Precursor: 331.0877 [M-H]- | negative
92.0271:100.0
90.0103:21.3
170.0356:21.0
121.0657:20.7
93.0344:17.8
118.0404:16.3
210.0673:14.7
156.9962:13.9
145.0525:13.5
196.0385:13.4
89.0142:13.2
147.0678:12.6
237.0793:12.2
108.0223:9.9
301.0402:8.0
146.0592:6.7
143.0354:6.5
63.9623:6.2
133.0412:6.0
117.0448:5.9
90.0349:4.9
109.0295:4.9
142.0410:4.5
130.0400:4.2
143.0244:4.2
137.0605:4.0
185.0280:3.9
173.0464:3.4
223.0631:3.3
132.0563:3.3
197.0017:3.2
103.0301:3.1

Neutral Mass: 332.0943
Formula: C15H16N4O3S
Fragments: 121.0657 C8H9O-, 93.0344 C6H5O-, 90.0103 C4N3-
Smiles: CCOc1cccc(S(=O)(=O)Nc2[nH]nc(C3CC3)c2C#N)c1
Name: N-(4-cyano-3-cyclopropyl-1H-pyrazol-5-yl)-3-ethoxybenzene-1-sulfonamide
Instrument: Bruker timsTOF Pro 2
Collision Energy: 60 eV
Ccs: 176.9
